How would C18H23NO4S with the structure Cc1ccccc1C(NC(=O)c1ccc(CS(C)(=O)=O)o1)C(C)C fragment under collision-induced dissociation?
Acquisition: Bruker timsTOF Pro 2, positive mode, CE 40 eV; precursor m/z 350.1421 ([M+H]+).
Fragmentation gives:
MZ,RelativeIntensity
79.0556,2
105.0709,100
119.0862,4
124.0404,10
147.1173,7
CCS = 181.3
